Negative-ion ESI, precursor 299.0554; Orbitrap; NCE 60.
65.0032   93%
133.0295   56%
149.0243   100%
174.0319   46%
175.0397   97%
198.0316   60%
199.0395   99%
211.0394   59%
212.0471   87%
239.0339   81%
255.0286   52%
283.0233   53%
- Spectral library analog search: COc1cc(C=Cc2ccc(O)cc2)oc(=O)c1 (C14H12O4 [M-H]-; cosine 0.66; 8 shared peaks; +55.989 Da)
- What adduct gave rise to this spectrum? [M-H]-
- Formulas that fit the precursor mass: C8H13F5O6 (-1.8 ppm), C16H12O6 (-2.4 ppm), C8H14ClFN4O5 (-3.3 ppm), C14H12ClF3N2 (-4.8 ppm); 29 CHNOPSFCl formulas within 5 ppm
- Give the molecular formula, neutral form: C16H12O6
- Assigned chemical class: Isoflav-2-enes
- Structure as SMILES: COc1cc(O)cc2occ(-c3ccc(O)cc3O)c(=O)c12
- What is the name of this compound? Barpisoflavone A
- Organism(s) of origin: Phaseolus coccineus, Lupinus luteus
